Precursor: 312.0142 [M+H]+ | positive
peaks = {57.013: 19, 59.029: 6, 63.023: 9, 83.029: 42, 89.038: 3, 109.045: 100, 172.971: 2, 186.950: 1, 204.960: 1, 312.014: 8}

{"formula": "C12H11BrFN3O", "diagnostic_ions": "109.045 = fluorobenzyl", "smiles": "Cn1cc(Br)c(C(=O)NCc2ccc(F)cc2)n1", "instrument": "Orbitrap ID-X, MSn scans merged into one pseudo-MS2", "collision_energy": "merged NCE 15/20/40/60"}
